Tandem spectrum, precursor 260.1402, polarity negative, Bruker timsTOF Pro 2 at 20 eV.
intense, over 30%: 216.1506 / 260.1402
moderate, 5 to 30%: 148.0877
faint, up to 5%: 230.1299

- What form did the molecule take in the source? [M-H]-
- Which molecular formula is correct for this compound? C14H19N3O2
- Top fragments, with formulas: 216.1506 C13H18N3-, 148.0877 C8H10N3-
- Losses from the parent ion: CO2 (carbon dioxide) to 216.1506
- Predicted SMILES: Cc1cc(N2CCC(C)(C(=O)O)C2)nc(C2CC2)n1
